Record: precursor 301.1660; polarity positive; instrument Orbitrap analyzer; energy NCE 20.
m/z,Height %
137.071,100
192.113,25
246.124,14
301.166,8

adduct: [M+H]+
formula: C16H20N4O2
groups: amide; pyridine; pyrazole
smiles: C1(Oc2ccnc(C)c2)CN(C(=O)c2c(C)nn(C)c2C)C1
name: 2-methyl-4-{[1-(1,3,5-trimethyl-1H-pyrazole-4-carbonyl)azetidin-3-yl]oxy}pyridine
